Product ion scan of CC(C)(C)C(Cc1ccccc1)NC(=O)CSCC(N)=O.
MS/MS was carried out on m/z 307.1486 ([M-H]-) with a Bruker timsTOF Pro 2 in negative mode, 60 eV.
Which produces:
159.069; 13 | 118.066; 20 | 116.053; 7 | 116.049; 11 | 99.988; 11 | 96.009; 16 | 91.054; 11 | 87.989; 12 | 72.975; 100
CCS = 174.2
